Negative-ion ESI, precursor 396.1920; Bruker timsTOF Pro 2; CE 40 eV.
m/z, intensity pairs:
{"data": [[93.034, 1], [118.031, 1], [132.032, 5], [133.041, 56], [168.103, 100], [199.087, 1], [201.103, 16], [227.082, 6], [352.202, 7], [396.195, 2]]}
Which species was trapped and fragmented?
[M-H]-
Detected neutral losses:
CO2 (carbon dioxide) to 352.202
Elemental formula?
C22H27N3O4
Please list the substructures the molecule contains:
carboxylic acid; amide; benzene ring; piperidine; pyrrolidine
Structure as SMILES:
O=C(O)C1CC2CCCCC2N1C(=O)C1CCN(c2nc3ccccc3o2)CC1
